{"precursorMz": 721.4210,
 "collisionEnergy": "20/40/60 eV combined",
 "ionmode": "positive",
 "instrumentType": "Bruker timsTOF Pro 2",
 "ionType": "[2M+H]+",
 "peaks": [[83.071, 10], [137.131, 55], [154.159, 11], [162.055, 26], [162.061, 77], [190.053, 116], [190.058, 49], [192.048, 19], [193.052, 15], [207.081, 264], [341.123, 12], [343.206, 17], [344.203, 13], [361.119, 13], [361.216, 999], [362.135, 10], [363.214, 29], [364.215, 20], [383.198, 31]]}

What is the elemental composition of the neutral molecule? C17H32N2O4S. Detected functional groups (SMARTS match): amide, alcohol, sulfonamide, piperidine. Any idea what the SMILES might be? CC1CC(C)(C)CC(CO)(NC(=O)C2CCN(S(C)(=O)=O)CC2)C1.
